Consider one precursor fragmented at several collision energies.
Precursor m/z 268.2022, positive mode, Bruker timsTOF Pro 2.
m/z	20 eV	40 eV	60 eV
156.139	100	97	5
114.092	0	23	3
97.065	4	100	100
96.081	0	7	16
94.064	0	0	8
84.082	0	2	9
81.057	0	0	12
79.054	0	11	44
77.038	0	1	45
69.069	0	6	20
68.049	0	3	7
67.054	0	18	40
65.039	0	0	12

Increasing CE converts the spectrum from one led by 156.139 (C9H18NO+) to one led by 97.065 (C6H9O+).
Precursor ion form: [M+H]+
Which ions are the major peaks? 156.139 C9H18NO+, 114.092 C6H12NO+, 97.065 C6H9O+, 96.081 C6H10N+, 81.057 C5H7N+, 79.054 C6H7+, 77.038 C6H5+, 69.069 C5H9+
Best-fit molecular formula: C14H25N3O2
Canonical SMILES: C1COCCC1C(NC(C)C)c1nc(C(C)C)no1
